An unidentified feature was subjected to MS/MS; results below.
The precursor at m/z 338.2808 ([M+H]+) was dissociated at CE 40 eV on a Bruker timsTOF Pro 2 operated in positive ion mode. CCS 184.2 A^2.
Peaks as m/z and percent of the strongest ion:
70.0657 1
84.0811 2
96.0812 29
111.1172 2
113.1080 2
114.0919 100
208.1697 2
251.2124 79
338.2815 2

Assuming [M+H]+, what neutral mass results? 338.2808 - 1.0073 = 337.2735 Da.
Filtering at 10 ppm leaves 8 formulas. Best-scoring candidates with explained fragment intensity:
C19H35N3O2 +1.8 ppm, 100%
C12H32FN9O +6.3 ppm, 87%
C15H31N9 +9.7 ppm, 54%
The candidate C19H35N3O2 wins on explained fragment intensity; error +1.8 ppm, RDBE 4.
The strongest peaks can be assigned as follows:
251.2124 C15H27N2O+, loss of morpholine (C4H9NO)
114.0919 C6H12NO+, loss of C13H24N2O
96.0812 C6H10N+, loss of C13H26N2O2
Fragment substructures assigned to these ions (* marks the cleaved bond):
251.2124 *CCN1CCC(NC(=O)C(C)CC2CCCC2)C1
114.0919 *CCN1CCOCC1
96.0812 *CCN1CCC(*)C1
Annotated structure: 3-cyclopentyl-2-methyl-N-{1-[2-(morpholin-4-yl)ethyl]pyrrolidin-3-yl}propanamide (C19H35N3O2), CC(CC1CCCC1)C(=O)NC1CCN(CCN2CCOCC2)C1
Stereo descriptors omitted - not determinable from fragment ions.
